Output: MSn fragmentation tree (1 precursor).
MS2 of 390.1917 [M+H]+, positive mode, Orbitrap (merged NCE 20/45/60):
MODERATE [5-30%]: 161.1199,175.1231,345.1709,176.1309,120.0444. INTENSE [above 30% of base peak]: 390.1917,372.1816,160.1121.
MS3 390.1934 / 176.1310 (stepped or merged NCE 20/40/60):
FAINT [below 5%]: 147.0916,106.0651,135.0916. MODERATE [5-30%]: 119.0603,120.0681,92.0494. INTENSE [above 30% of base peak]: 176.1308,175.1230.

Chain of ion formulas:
C22H24N5O2+, minus C11H8N3O2 gives C11H16N2+
- Which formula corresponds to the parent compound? C22H23N5O2
- Translate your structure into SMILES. O=C(O)c1ccccc1Nc1ccnc(Nc2ccc(N3CCCCC3)cc2)n1
